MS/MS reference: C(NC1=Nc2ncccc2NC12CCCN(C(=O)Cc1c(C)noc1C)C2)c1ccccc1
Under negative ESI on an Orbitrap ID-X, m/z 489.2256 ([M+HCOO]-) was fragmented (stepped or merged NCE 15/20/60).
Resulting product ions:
- big peaks (over 30%): 306.1713,201.1134,443.2196,199.0978
- mid-size peaks (5 to 30%): 118.0403
- small peaks (up to 5%): 144.0558,108.0559
